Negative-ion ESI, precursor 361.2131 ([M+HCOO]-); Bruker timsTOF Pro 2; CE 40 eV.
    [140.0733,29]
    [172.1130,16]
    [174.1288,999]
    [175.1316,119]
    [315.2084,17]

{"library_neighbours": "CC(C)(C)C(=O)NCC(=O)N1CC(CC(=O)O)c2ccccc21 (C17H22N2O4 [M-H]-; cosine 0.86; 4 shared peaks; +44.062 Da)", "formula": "C19H28N2O2", "fragments": "174.1288 C12H16N-", "smiles": "c1ccc(C(C(=O)NC2CCCCC2O)C2CCCCC2)cn1"}
